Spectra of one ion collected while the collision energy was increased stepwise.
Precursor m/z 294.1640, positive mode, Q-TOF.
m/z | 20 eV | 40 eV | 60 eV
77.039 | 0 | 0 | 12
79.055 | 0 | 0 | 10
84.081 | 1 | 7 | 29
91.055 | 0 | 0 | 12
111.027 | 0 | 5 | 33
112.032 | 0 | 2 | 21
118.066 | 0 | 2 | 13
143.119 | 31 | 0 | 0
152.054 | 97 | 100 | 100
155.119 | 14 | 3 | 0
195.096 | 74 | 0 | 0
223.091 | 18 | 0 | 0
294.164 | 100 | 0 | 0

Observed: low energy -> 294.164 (C15H24N3OS+) base peak; high energy -> 152.054 (C8H10NS+) base peak.
Adduct: [M+H]+
Formula: C15H23N3OS
Name: 2-{methyl[(4,5,6,7-tetrahydro-1,3-benzothiazol-2-yl)methyl]amino}-1-(pyrrolidin-1-yl)ethan-1-one
Smiles: CN(CC(=O)N1CCCC1)Cc1nc2c(s1)CCCC2
